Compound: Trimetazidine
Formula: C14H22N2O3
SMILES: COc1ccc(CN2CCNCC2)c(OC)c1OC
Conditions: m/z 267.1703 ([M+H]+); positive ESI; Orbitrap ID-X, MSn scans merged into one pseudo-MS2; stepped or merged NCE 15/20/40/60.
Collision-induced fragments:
- 30-100%: 166.0623 181.0858
- 5-30%: 65.0385 78.0463 91.0541 121.0283 135.0440 136.0518 151.0388 165.0546 267.1702
- 0-5%: 79.0541 95.0490 105.0334 106.0412 108.0568
